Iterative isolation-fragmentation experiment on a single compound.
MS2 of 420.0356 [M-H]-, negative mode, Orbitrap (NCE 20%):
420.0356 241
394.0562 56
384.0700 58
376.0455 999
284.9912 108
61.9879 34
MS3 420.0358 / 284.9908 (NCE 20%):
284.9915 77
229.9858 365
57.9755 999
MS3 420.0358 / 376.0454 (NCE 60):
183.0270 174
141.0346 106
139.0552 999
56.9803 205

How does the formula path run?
C22H14NO4S2-, minus C8H7O2 gives C14H7NO2S2-
C22H14NO4S2-, minus CO2 gives C21H14NO2S2-
Formula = C22H15NO4S2
Smiles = O=C(O)c1ccc(-c2ccc(C=C3SC(=S)N(Cc4ccccc4)C3=O)o2)cc1
Name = Leukadherin-1
